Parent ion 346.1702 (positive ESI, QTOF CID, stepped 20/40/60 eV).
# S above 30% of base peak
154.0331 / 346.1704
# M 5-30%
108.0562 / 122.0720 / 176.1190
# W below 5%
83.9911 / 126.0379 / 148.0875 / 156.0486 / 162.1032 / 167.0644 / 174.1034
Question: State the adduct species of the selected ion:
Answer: [M+H]+
Question: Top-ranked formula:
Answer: C17H23N5OS
Question: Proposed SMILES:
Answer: CC(C)c1nc(C(=O)NCC2CCCN(c3ncccn3)C2)cs1
